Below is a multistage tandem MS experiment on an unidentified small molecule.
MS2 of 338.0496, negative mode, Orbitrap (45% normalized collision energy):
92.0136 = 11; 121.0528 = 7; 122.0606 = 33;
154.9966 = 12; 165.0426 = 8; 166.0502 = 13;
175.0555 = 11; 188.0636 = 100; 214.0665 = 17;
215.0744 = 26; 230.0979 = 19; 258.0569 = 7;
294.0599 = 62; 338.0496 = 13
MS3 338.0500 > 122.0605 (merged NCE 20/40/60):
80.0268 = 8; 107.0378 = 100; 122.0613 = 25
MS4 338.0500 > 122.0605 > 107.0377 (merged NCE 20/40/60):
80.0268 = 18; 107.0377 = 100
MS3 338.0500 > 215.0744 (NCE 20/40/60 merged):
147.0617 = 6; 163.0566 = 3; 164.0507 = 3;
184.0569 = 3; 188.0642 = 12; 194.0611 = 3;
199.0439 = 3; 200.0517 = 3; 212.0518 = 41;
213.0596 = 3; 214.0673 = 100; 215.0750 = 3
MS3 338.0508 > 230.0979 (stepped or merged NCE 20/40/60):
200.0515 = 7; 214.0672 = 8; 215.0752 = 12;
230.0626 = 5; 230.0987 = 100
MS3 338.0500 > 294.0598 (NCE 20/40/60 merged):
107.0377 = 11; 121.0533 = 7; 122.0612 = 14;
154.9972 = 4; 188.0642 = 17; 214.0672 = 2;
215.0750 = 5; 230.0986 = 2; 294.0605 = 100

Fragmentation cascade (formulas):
C15H13FNO5S- -(C8H5FO4S)-> C7H8NO- -(CH3)-> C6H5NO-
C15H13FNO5S- -(CO2)-> C14H13FNO3S-
ADDUCT	[M-H]-
FORMULA	C15H14FNO5S
SMILES	Fc1ccc(C)c(S(=O)(=O)Nc2ccc(C(=O)O)c(OC)c2)c1
